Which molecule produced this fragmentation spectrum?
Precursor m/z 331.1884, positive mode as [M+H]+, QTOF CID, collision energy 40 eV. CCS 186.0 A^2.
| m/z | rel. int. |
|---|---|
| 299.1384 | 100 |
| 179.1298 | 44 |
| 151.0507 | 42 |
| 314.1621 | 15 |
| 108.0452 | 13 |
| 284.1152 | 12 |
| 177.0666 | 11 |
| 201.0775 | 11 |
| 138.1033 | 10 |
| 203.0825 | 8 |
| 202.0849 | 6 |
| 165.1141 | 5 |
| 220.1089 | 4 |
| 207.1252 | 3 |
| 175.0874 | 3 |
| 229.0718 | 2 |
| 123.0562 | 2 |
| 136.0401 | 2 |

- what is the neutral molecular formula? C16H22N6O2
- Which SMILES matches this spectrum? CC(C)c1nnc2n1CCN(C(=O)c1cc(C(N)=O)cn1C)C2C
